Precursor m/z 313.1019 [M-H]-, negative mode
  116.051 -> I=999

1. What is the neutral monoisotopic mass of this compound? 314.1089
2. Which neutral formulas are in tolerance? C8H20FN6O2PS (+0.5 ppm), C17H18N2O2S (+0.9 ppm), C14H22ClF3S (+2.8 ppm), C19H19ClO2 (+5.8 ppm), C11H20F2N2O4S (-6.4 ppm); 53 CHNOPSFCl formulas within 10 ppm
3. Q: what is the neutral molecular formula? C17H18N2O2S
4. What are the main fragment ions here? 116.051 C8H6N-
5. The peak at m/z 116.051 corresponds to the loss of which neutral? C9H11NO2S
6. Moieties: nitrile; sulfonamide; benzene ring
7. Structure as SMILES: Cc1ccccc1CN(C)S(=O)(=O)Cc1ccc(C#N)cc1
8. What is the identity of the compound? 1-(4-cyanophenyl)-N-methyl-N-[(2-methylphenyl)methyl]methanesulfonamide
9. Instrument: Bruker timsTOF Pro 2
10. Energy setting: 60 eV
11. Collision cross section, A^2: 174.1
